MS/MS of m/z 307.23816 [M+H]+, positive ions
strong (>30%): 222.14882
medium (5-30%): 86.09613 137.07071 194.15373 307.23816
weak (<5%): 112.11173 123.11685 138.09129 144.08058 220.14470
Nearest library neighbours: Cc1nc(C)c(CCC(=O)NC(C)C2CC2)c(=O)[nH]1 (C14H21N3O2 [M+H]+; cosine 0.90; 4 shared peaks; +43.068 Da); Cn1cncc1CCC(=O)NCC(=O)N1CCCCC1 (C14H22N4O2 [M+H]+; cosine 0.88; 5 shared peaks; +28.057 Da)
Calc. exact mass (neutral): 306.2307
Possible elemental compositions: C18H30N2O2 (+0.5 ppm), C11H30N8S (-1.7 ppm), C15H31FN2O3 (-3.2 ppm); 5 CHNOPSFCl formulas within 5 ppm
Formula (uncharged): C18H30N2O2
Peak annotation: 222.14882 C13H20NO2+; 194.15373 C12H20NO+; 86.09613 C5H12N+
Losses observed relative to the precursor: C5H11N (piperidine) to 222.14882
Total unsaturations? 5
Groups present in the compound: amide; ketone; tertiary amine; piperidine
Top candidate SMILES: CC12CCC(C(=O)NCCN3CCCCC3)(CC1=O)C2(C)C
Instrument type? Orbitrap ID-X
CE: NCE 45%
